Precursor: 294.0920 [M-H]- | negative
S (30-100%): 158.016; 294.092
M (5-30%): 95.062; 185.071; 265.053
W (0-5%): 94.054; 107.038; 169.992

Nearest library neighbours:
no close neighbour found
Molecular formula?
C13H17N3O3S
Which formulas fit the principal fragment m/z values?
265.053 C11H11N3O3S-, 158.016 C5H6N2O2S-, 107.038 C6H5NO-, 95.062 C5H7N2-
SMILES:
CCOc1ccccc1NS(=O)(=O)c1c(C)n[nH]c1C
MS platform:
Bruker timsTOF Pro 2
Which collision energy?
20 eV
CCS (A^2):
164.5
